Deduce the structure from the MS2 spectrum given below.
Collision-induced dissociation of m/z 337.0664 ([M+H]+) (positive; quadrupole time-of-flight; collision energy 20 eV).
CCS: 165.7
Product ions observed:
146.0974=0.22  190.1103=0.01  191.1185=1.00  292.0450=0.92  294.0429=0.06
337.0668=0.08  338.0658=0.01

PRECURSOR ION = C14H18BrN4O+
NEUTRAL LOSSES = CH3NO (formamide (or NH3 + CO)) to 292.0450
FORMULA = C14H17BrN4O
RDBE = 8
SMILES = O=C(N)C(C)Nc1ccc(CCn2cc(Br)cn2)cc1
